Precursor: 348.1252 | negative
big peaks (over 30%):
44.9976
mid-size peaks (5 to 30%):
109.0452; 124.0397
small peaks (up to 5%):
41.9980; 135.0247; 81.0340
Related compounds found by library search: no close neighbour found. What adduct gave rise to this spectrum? [M+HCOO]-. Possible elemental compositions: C17H18FNO3 (-0.2 ppm), C15H20F3NS (+0.5 ppm), C12H21F4NOS (-3.3 ppm), C12H22ClN5S (-4.8 ppm); 19 CHNOPSFCl formulas within 5 ppm. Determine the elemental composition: C17H18FNO3. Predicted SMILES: o1cccc1C(O)(CNC(=O)Cc1ccc(F)cc1)C1CC1. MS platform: Orbitrap ID-X. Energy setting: 60% (normalized).
